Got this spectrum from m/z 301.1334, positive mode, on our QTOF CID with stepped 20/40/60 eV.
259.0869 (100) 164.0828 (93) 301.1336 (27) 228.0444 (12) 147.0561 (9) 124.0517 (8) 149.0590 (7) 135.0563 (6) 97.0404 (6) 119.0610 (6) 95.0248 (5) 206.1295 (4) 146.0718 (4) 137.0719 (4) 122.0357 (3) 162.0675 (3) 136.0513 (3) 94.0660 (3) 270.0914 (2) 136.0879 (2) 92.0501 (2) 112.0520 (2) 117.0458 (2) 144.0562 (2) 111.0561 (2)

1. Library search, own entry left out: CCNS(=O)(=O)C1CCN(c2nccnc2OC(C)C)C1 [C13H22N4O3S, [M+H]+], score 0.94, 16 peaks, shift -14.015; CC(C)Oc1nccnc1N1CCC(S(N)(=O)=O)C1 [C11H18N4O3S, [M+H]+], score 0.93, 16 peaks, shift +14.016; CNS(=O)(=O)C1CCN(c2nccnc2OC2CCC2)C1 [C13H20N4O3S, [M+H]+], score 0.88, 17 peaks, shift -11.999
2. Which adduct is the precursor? [M+H]+
3. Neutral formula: C12H20N4O3S
4. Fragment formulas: 259.0869 C9H15N4O3S+, 228.0444 C8H10N3O3S+, 164.0828 C8H10N3O+, 147.0561 C8H7N2O+, 124.0517 C5H6N3O+
5. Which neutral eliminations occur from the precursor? C3H6 (propene) to 259.0869
6. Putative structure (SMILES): CNS(=O)(=O)C1CCN(c2nccnc2OC(C)C)C1
